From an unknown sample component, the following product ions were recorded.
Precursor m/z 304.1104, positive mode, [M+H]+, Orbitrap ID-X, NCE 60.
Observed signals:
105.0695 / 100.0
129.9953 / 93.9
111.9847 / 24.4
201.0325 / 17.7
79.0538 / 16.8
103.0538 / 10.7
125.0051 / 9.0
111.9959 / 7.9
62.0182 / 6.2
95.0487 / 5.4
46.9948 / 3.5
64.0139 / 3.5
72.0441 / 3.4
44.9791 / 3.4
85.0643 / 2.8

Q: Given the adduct [M+H]+, what is the neutral mass? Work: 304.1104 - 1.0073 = 303.1031 Da.
Accurate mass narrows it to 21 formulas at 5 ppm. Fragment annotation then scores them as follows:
C12H15F2N3O4 +0.2 ppm, 48%
C8H14FN9OS +1.7 ppm, 63%
C15H17N3O2S -3.4 ppm, 93%
C7H19ClFN7OS -4.3 ppm, 73%
The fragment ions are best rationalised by C15H17N3O2S (delta -3.4 ppm, RDBE 9).
Product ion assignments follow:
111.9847 C4H2NOS+, loss of C11H16N2O
105.0695 C8H9+, loss of C7H9N3O2S
103.0538 C8H7+, loss of C7H11N3O2S
79.0538 C6H7+, loss of C9H11N3O2S
72.0441 C3H6NO+, loss of C12H12N2OS
Product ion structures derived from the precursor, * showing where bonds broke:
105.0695 *CCc1ccccc1
103.0538 *CCc1ccccc1
79.0538 *c1ccccc1
72.0441 *C(=O)NCC
Matched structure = N2-ETHYL-N4-(2-PHENYLETHYL)-1,3-THIAZOLE-2,4-DICARBOXAMIDE, C15H17N3O2S, CCNC(=O)c1nc(C(=O)NCCc2ccccc2)cs1
